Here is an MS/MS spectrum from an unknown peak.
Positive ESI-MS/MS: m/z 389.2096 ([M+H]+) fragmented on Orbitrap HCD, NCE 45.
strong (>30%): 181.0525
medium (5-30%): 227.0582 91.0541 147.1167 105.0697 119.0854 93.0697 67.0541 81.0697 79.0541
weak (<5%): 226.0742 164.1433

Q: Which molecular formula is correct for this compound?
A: C21H29ClN4O
Q: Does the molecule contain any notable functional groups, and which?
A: amide; secondary amine; aniline nitrogen; pyridine; piperidine; pyrrolidine; aryl chloride
Q: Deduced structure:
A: O=C(c1ccc(Cl)c(N2CCCC2)n1)N1CCCCC12CC1CCC(C2)N1
